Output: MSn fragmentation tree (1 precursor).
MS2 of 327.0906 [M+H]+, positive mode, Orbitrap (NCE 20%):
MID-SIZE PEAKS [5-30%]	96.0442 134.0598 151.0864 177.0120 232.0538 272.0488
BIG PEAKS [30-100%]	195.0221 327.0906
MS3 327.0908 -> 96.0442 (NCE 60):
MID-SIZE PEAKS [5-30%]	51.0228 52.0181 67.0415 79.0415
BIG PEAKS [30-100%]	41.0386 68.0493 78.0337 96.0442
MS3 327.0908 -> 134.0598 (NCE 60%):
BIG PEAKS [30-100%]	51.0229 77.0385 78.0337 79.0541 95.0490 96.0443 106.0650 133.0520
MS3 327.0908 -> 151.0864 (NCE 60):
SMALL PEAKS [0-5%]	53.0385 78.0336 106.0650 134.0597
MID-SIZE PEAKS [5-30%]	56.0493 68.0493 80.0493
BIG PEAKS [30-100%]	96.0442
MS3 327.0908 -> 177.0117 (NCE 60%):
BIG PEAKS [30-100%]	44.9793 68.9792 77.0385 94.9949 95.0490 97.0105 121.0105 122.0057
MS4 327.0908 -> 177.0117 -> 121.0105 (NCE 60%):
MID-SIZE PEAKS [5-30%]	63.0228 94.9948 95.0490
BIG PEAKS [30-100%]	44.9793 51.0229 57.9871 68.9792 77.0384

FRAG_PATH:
C16H15N4O2S+ -(C11H9N3OS)-> C5H6NO+
C16H15N4O2S+ -(C8H7N3OS)-> C8H8NO+
C16H15N4O2S+ -(C8H4N2OS)-> C8H11N2O+
C16H15N4O2S+ -(C8H10N2O)-> C8H5N2OS+ -(CN2O)-> C7H5S+
Neutral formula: C16H14N4O2S. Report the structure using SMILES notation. N1(C(=O)c2cc(-c3cccs3)[nH]n2)CC(Oc2cccnc2)C1.
